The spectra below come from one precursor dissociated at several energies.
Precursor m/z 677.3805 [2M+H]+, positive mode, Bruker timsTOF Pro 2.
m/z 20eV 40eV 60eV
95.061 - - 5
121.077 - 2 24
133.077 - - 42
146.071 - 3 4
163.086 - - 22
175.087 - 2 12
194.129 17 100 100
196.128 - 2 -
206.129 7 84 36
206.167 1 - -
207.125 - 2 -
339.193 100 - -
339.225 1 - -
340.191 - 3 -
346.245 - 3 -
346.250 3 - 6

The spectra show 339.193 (C18H23N6O+) as the strongest signal at low energy, with 194.129 (C10H16N3O+) taking its place at high energy.
Q: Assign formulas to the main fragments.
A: 339.193 C18H23N6O+; 206.129 C11H16N3O+; 194.129 C10H16N3O+; 175.087 C10H11N2O+; 163.086 C9H11N2O+; 133.077 C8H9N2+; 121.077 C7H9N2+
Q: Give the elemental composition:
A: C18H22N6O
Q: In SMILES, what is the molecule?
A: Cc1ccc(C#N)c(NCC2CCC(=O)N(C)C2c2cnn(C)c2)n1
